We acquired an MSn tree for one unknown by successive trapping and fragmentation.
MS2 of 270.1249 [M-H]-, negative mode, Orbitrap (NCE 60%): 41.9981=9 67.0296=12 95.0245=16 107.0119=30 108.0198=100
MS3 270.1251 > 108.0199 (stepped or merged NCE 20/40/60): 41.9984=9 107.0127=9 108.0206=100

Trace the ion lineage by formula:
C15H16N3O2- -(C11H14O)-> C4H2N3O-
FORMULA	C15H17N3O2
SMILES	Cn1cc(NC(=O)c2cccc(C3CCOC3)c2)cn1
